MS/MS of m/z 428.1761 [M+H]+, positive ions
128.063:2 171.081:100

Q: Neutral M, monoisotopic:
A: 427.1678
Q: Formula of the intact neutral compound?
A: C21H25N5O3S
Q: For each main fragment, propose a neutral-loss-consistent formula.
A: 171.081 C12H11O+
Q: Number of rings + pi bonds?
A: 12
Q: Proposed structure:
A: COc1ccc2cc(CN(C)C(=O)CSc3nnnn3CC3CCCO3)ccc2c1
Q: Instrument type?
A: Bruker timsTOF Pro 2
Q: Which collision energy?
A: 40 eV
Q: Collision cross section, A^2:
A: 197.1
